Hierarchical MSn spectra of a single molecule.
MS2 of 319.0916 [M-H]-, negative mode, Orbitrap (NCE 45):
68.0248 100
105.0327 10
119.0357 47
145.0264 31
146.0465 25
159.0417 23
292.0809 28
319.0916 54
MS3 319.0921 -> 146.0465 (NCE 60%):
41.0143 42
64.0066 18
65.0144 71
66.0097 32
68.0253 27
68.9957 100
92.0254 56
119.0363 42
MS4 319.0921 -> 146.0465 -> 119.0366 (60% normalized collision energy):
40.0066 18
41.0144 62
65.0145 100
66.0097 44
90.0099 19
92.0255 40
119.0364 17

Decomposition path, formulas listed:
C14H10F3N6- -(C8H6F3N)-> C6H4N5- -(CHN)-> C5H3N4-
What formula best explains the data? C14H11F3N6. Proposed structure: FC(F)(F)c1cccc(CNc2cc(-n3cncn3)ncn2)c1.
